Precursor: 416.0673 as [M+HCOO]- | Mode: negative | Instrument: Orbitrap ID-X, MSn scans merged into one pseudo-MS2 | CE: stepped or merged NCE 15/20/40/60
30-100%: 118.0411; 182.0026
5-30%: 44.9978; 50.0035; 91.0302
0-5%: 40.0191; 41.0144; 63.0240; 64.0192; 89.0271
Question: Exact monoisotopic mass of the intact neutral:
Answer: 371.0688
Question: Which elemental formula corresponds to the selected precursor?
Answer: C17H14N5O6S-
Question: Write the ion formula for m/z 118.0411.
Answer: C6H4N3-
Question: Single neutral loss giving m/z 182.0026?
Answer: C11H10N2O4
Question: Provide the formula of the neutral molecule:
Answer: C16H13N5O4S
Question: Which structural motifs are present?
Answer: aniline nitrogen, nitrile, sulfonamide, benzene ring, pyridine
Question: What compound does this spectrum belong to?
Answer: N-(CYANOMETHYL)-N-(2,3-DIHYDRO-1,4-BENZODIOXIN-6-YL)-[1,2,4]TRIAZOLO[4,3-A]PYRIDINE-6-SULFONAMIDE
Question: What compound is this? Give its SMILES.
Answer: N#CCN(c1ccc2c(c1)OCCO2)S(=O)(=O)c1ccc2nncn2c1
